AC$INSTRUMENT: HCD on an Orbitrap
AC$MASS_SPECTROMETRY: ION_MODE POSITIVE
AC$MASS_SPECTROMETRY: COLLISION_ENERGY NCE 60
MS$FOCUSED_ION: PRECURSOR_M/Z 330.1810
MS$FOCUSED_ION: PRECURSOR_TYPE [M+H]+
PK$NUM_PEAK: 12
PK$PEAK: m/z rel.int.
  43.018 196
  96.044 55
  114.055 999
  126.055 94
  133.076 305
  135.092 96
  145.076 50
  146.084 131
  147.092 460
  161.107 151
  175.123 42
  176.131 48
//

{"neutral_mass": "329.1739", "candidate_formulas": "C18H23N3O3 (-0.7 ppm), C10H25ClFN7O2 (-1.5 ppm), C13H26F3N3OS (-3.5 ppm), C15H24FN3O4 (-4.1 ppm), C18H26ClF2N (+4.7 ppm); 17 CHNOPSFCl formulas within 5 ppm", "formula": "C18H23N3O3", "fragments": "161.107 C10H13N2+, 147.092 C9H11N2+, 133.076 C8H9N2+, 114.055 C5H8NO2+, 43.018 C2H3O+", "rdbe": "9", "smiles": "Cc1cc(COCC(=O)N2c3ccccc3N(C)CCC2C)no1"}
